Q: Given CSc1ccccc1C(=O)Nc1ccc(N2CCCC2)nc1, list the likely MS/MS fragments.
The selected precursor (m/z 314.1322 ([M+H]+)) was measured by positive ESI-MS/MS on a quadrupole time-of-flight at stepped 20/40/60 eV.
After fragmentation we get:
107.0608   2 = C6H7N2+
108.0683   2 = C6H8N2+
123.0270   4 = C7H7S+
134.0734   4
136.1000   13 = C8H12N2+
147.0916   3 = C9H11N2+
148.0512   7 = C7H6N3O+
148.0996   5 = C9H12N2+
151.0218   29 = C8H7OS+
163.1111   14
188.0830   5 = C10H10N3O+
190.0982   14 = C10H12N3O+
255.0954   3
272.0858   5 = C14H14N3OS+
298.1009   5 = C16H16N3OS+
299.1083   7 = C16H17N3OS+
312.1169   6
314.1330   100 = C17H20N3OS+
Collision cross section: 178.6
